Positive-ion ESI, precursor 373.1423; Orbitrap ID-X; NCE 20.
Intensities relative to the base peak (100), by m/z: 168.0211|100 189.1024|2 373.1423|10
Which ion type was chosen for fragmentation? [M+H]+. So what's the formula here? C19H21ClN4O2. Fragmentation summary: 168.0211 C8H7ClNO+. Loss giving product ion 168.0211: C11H15N3O. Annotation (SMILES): CNc1ccc(Cl)c(C(=O)NC2CCN(C(=O)c3ccncc3)CC2)c1.
